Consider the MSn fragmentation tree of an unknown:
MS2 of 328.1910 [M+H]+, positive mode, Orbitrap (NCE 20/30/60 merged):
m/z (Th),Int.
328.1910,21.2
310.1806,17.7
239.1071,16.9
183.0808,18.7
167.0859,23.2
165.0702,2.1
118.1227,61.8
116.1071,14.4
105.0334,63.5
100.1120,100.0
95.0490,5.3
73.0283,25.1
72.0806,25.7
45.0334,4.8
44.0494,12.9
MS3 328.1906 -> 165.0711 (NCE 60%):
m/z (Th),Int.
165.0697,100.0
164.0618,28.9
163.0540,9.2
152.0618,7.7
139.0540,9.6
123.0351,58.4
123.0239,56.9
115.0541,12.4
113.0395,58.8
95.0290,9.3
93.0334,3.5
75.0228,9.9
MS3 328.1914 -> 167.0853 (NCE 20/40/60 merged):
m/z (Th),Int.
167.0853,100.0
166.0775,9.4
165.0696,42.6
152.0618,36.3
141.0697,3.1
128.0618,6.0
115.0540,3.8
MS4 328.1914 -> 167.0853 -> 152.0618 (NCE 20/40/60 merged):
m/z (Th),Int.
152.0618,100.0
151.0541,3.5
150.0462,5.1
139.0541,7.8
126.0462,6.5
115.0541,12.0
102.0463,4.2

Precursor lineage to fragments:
C20H26NO3+ -(C7H17NO3)-> C13H9+
C20H26NO3+ -(C7H15NO3)-> C13H11+ -(CH3)-> C12H8+
Question: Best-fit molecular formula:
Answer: C20H25NO3
Question: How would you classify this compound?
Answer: Diphenylmethanes
Question: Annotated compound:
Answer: Benactyzine
Question: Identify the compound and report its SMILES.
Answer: CCN(CC)CCOC(=O)C(O)(c1ccccc1)c1ccccc1
